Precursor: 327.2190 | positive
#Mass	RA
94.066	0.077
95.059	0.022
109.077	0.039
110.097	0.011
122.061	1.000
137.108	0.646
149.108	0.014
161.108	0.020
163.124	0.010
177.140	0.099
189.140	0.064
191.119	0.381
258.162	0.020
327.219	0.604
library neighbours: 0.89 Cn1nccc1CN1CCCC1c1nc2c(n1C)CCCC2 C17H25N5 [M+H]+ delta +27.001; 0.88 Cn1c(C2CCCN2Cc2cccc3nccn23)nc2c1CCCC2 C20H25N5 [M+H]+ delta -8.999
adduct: [M+H]+
candidate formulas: C9H27FN10S (-2.3 ppm), C19H26N4O (+3.3 ppm), C11H30N6O3S (+5.3 ppm), C14H26F4N4 (+7.2 ppm); 19 CHNOPSFCl formulas within 10 ppm
formula: C19H26N4O
precursor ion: C19H27N4O+
groups: methoxy; tertiary amine; pyridine; pyrrolidine; imidazole
smiles: COc1ccc(CN2CCCC2c2nc3c(n2C)CCCC3)cn1
instrument: Bruker timsTOF Pro 2
collision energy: stepped 20/40/60 eV
ccs: 172.0
